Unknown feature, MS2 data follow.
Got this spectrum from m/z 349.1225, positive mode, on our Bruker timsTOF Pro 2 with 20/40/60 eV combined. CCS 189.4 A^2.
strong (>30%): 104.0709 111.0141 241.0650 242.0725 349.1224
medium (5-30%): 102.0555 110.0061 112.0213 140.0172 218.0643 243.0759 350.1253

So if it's [M+H]+, the molecule itself is 349.1225 - 1.0073 = 348.1152 Da.
Entry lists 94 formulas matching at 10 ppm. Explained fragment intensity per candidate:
C10H20N8O2S2 +0.5 ppm, 89%
C14H21FN2O5S -0.9 ppm, 89%
C17H20N2O4S +2.4 ppm, 96%
Of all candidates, C17H20N2O4S explains the product ions best (+2.4 ppm, RDBE 9).
Key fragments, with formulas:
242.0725 C10H14N2O3S+, loss of C7H7O
241.0650 C10H13N2O3S+, loss of C7H8O
140.0172 C6H6NOS+, loss of C11H15NO3
111.0141 C5H5NS+, loss of C12H16NO4
104.0709 C4H10NO2+, loss of C13H11NO2S
Substructure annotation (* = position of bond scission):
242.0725 *Cc1nc(CC(=O)N2CC(O)C(O)C2)cs1
241.0650 *Cc1nc(CC(=O)N2CC(O)C(O)C2)cs1
140.0172 *Cc1nc(CC(*)=O)cs1
111.0141 *Cc1csc(C*)n1
Solution: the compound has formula C17H20N2O4S and SMILES Cc1ccc(OCc2nc(CC(=O)N3CC(O)C(O)C3)cs2)cc1.
